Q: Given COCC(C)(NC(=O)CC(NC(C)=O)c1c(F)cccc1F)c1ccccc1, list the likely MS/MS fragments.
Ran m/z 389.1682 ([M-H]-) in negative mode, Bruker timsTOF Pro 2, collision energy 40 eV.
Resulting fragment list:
++, 5–30 %: 113.020 [C6H3F2-] 160.039 162.036 [C9H5FNO-] 182.048 328.136 351.150 [C21H20FN2O2-] | +++, > 30 %: 137.040 160.056 [C10H7FN-]
Ion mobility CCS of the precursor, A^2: 193.2
